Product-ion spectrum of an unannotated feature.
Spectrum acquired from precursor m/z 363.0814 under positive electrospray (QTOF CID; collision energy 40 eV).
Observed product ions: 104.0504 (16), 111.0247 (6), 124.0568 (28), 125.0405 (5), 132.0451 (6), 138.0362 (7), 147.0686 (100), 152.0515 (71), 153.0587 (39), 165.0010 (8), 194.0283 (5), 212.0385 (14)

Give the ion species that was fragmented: [M+H]+. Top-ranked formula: C17H15FN2O4S. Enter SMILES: O=C1NCCc2ccc(S(=O)(=O)N3CCOc4cc(F)ccc43)cc21.
